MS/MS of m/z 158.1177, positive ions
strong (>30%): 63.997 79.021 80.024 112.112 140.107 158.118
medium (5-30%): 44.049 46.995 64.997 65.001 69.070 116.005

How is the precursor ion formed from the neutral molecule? [M+H]+
Enter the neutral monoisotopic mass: 157.1103
Which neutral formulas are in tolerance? C8H15NO2 (+0.9 ppm)
Candidate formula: C8H15NO2
Neutral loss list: H2O (water) to 140.107; CH2O2 (formic acid (or H2O + CO)) to 112.112
Annotated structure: CC1CCC(C(=O)O)C(C)N1
Instrument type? Orbitrap ID-X
Energy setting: NCE 20/30/60 merged
